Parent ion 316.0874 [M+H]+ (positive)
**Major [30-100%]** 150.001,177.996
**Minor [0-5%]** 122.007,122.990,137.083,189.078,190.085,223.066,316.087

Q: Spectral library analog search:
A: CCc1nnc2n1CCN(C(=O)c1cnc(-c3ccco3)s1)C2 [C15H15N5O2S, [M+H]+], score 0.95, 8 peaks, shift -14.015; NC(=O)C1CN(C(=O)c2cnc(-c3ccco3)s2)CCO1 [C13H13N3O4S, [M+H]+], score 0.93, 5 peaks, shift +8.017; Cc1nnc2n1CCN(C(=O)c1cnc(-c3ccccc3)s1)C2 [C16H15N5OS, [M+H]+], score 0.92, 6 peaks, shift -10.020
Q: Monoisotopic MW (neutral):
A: 315.0790
Q: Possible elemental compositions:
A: C10H21NO6S2 (-2.9 ppm), C11H12ClF2N7 (-3.0 ppm), C14H13N5O2S (+3.6 ppm), C8H16Cl2FN7O (+7.6 ppm); 58 CHNOPSFCl formulas within 10 ppm
Q: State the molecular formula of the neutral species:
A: C14H13N5O2S
Q: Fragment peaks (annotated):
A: 177.996 C8H4NO2S+; 150.001 C7H4NOS+; 137.083 C6H9N4+
Q: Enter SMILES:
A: Cc1nnc2n1CCN(C(=O)c1cnc(-c3ccco3)s1)C2
Q: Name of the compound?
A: 2-(furan-2-yl)-5-{3-methyl-5H,6H,7H,8H-[1,2,4]triazolo[4,3-a]pyrazine-7-carbonyl}-1,3-thiazole
Q: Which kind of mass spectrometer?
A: Bruker timsTOF Pro 2
Q: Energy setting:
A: 40 eV
Q: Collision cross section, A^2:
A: 175.9
